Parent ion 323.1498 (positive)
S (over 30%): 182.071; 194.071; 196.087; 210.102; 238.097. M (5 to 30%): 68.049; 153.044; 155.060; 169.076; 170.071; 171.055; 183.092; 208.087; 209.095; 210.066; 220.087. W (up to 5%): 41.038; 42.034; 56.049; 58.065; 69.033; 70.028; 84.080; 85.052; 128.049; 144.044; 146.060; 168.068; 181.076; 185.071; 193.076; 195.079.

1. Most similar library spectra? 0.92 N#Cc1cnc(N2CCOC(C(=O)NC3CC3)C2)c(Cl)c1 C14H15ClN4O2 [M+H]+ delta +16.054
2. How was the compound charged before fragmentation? [M+H]+
3. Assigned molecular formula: C18H18N4O2
4. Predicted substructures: amide; nitrile; benzene ring; pyridine; morpholine
5. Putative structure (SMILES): N#Cc1cc2ccccc2nc1N1CCOC(C(=O)NC2CC2)C1
6. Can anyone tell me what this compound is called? 4-(3-cyanoquinolin-2-yl)-N-cyclopropylmorpholine-2-carboxamide
7. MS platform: Orbitrap ID-X
8. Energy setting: NCE 60
